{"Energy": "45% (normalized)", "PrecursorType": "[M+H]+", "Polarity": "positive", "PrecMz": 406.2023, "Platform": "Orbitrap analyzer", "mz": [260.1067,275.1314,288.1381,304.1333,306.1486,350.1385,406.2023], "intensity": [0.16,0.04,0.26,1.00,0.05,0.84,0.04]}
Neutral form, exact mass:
405.1940
Which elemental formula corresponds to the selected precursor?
C25H28NO4+
Which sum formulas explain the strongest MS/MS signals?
350.1385 C21H20NO4+; 306.1486 C20H20NO2+; 304.1333 C20H18NO2+; 288.1381 C20H18NO+; 275.1314 C19H17NO+; 260.1067 C18H14NO+
Peak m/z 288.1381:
C20H18NO+
Which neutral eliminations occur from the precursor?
C4H8 (butene) to 350.1385
Formula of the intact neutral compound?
C25H27NO4
Ring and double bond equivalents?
13
What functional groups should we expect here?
carboxylic acid; benzene ring; pyridine
Assigned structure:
Cc1nc2ccccc2c(-c2ccc3c(c2)CCCO3)c1C(OC(C)(C)C)C(=O)O
